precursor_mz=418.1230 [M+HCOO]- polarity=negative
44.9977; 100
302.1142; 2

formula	C16H18F3N3O4
precursor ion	C17H19F3N3O6-
smiles	O=C(CCc1nc(-c2ccoc2)no1)N1CCCC(O)(C(F)(F)F)CC1
instrument	Orbitrap ID-X
collision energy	merged NCE 15/20/60
